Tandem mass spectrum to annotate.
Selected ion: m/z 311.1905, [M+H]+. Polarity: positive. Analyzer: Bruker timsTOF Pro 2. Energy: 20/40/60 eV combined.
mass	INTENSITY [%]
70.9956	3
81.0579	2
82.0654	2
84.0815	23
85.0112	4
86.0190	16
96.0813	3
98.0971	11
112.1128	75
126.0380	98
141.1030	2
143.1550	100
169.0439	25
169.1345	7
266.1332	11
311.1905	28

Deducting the [M+H]+ adduct from the precursor gives 311.1905 - 1.0073 = 310.1832 Da.
10 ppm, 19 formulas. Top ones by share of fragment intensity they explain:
C15H26N4OS +1.6 ppm, 100%
C13H28FN2O3P +3.4 ppm, 68%
C8H23FN10S +6.6 ppm, 91%
C15H26N4OS accounts for m/z 169.0439 as C7H9N2OS+, something the runner-up C8H23FN10S cannot do.
C15H26N4OS accounts for the largest share of fragment intensity and is selected (+1.6 ppm, RDBE 5).
Interpreting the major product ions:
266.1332 C13H20N3OS+, loss of dimethylamine or ethylamine (C2H7N)
169.0439 C7H9N2OS+, loss of C8H18N2
143.1550 C8H19N2+, loss of C7H8N2OS
126.0380 C6H8NS+, loss of C9H19N3O
112.1128 C7H14N+, loss of C8H13N3OS
98.0971 C6H12N+, loss of C9H15N3OS
84.0815 C5H10N+, loss of C10H17N3OS
Portions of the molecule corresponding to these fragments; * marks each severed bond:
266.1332 *C1(CN(C)C(=O)NCc2nc(C)c(C)s2)CCC1
169.0439 *C(=O)NCc1nc(C)c(C)s1
143.1550 *N(C)CC1(N(C)C)CCC1
126.0380 *Cc1nc(C)c(C)s1
The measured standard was 1-[(4,5-dimethyl-1,3-thiazol-2-yl)methyl]-3-{[1-(dimethylamino)cyclobutyl]methyl}-3-methylurea (C15H26N4OS), SMILES CN(C)C1(CN(C)C(=O)NCc2nc(C)c(C)s2)CCC1.
